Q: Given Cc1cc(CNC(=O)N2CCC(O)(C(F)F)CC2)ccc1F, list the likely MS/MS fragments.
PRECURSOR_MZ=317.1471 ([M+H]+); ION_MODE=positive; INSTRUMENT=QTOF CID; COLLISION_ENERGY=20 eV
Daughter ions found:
317.1477,"100" C15H20F3N2O2+
152.0885,"51" C6H12F2NO+
178.0677,"37" C7H10F2NO2+
123.0608,"26" C8H8F+
134.0782,"6" C6H10F2N+
